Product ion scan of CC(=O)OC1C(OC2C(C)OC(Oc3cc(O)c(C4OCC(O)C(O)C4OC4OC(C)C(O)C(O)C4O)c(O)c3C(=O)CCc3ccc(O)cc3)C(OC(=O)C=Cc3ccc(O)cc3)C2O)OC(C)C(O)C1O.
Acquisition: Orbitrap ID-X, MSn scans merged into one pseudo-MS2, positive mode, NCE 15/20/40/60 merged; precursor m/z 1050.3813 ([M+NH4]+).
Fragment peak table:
567.189	15
335.113	30
293.102	31
275.092	6
189.076	28
171.065	9
147.044	100
119.049	49
111.044	7
107.049	20
91.054	80
85.028	7
83.049	34
65.039	45
55.054	9
43.018	13
